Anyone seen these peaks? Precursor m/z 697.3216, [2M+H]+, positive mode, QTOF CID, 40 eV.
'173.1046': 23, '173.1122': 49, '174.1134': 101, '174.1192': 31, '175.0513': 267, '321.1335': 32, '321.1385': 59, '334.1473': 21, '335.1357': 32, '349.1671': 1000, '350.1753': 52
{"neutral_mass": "348.1586", "formula": "C20H20N4O2", "smiles": "CCc1noc2ncc(C(=O)N3CCN(C4CC4)c4ccccc43)cc12", "name": "1-cyclopropyl-4-{3-ethyl-[1,2]oxazolo[5,4-b]pyridine-5-carbonyl}-1,2,3,4-tetrahydroquinoxaline"}
